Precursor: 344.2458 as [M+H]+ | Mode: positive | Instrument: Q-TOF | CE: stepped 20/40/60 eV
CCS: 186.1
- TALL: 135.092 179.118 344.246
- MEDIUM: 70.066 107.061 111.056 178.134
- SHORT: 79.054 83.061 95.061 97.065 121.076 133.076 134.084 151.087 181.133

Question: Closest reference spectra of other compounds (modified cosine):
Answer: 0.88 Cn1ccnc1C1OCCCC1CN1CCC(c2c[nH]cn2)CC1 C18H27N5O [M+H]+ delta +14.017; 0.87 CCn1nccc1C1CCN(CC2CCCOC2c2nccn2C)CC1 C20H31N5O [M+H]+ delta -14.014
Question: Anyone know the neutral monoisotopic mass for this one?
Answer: 343.2372
Question: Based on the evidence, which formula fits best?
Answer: C19H29N5O
Question: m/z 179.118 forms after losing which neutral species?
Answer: C9H15N3
Question: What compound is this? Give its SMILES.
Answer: Cn1cc(C2CCN(CC3CCCOC3c3nccn3C)CC2)cn1
